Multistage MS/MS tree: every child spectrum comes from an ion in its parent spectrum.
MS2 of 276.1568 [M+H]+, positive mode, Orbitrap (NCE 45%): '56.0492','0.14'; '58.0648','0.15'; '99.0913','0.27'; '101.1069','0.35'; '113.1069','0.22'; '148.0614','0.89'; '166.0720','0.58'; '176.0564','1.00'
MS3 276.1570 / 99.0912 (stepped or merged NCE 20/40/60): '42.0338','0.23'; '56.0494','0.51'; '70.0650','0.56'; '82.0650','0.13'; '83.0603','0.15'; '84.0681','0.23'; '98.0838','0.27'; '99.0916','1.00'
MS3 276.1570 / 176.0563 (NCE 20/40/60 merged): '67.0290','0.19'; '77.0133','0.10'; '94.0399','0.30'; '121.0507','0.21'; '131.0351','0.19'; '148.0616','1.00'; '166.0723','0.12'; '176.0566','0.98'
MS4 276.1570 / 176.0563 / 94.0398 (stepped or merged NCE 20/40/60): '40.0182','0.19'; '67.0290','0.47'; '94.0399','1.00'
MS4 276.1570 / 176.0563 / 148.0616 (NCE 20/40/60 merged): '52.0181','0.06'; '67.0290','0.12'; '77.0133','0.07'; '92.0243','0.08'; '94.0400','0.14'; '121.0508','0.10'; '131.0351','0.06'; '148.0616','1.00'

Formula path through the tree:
C12H18N7O+, minus C7H7N5O gives C5H11N2+
C12H18N7O+, minus C5H12N2 gives C7H6N5O+, minus CO gives C6H6N5+
1. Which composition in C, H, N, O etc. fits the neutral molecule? C12H17N7O
2. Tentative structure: CC1CNCCN1C(=O)Cn1cnc2c(N)ncnc21
